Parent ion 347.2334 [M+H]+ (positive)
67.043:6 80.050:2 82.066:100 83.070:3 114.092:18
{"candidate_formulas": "C20H30N2O3 (+1.4 ppm), C17H34N2O3S (-8.3 ppm), C15H28F2N6O (-9.1 ppm); 19 CHNOPSFCl formulas within 10 ppm", "formula": "C20H30N2O3", "fragments": "114.092 C6H12NO+; 82.066 C5H8N+; 67.043 C4H5N+", "smiles": "c1ccc(C)cc1CC1(O)CCN(C(=O)C2CC(OC)CN2C)CC1", "instrument": "Bruker timsTOF Pro 2", "collision_energy": "60 eV", "ccs": "189.3"}
